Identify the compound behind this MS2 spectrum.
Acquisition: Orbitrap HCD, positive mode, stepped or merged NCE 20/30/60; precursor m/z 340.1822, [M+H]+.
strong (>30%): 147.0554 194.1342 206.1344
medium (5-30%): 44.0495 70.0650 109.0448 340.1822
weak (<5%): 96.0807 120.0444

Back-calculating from [M+H]+, 340.1822 - 1.0073 yields a neutral mass of 339.1749 Da.
Of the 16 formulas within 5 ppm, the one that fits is C20H22FN3O (+0.7 ppm, RDBE 11).
Sub-formulas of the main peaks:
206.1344 C13H17FN+, loss of C7H6N2O
194.1342 C12H17FN+, loss of C8H6N2O
147.0554 C8H7N2O+, loss of C12H16FN
109.0448 C7H6F+, loss of C13H17N3O; fluorobenzyl
70.0650 C4H8N+, loss of C16H15FN2O
44.0495 C2H6N+, loss of C18H17FN2O
Parts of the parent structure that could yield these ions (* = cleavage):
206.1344 *CN1CCC(Cc2ccccc2F)CC1
194.1342 *N1CCC(Cc2ccccc2F)CC1
147.0554 *Cc1nc2ccc(O)cc2[nH]1
109.0448 *Cc1ccccc1F
Solution: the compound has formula C20H22FN3O and SMILES Oc1ccc2nc(CN3CCC(Cc4ccccc4F)CC3)[nH]c2c1.
Into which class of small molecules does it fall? Piperidines / Benzylpiperidines
